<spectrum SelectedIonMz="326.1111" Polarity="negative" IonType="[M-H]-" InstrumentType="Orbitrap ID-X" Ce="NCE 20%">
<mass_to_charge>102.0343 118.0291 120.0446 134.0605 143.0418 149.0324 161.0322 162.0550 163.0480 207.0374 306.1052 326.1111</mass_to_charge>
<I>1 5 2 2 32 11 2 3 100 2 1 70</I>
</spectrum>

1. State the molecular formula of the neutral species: C15H16F3N3O2
2. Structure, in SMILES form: C(F)(F)(F)c1cc(C)n(CC(=O)NCc2ccc(OC)cc2)n1
